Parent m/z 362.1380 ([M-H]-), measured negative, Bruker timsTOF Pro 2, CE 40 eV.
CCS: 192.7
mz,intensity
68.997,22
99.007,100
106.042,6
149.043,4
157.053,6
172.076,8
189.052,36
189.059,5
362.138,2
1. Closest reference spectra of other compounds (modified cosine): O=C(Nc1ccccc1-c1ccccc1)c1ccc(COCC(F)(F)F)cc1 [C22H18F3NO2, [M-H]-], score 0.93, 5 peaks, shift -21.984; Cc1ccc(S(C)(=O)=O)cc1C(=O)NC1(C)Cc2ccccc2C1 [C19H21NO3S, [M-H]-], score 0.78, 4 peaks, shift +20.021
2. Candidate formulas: C20H20F3NO2 (+1.8 ppm), C17H27ClFNO2S (+4.9 ppm), C15H27ClN3O3P (-7.1 ppm), C11H24ClF2N5O4 (-8.8 ppm), C16H16F3N7 (+9.2 ppm); 81 CHNOPSFCl formulas within 10 ppm
3. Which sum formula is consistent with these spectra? C20H20F3NO2
4. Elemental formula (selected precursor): C20H19F3NO2-
5. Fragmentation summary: 172.076 C11H10NO-; 157.053 C10H7NO-; 106.042 C7H6O-; 99.007 C2H2F3O-; 68.997 CF3-
6. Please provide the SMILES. c1cc(C(=O)NC(c2ccccc2)C2CC2)ccc1COCC(F)(F)F
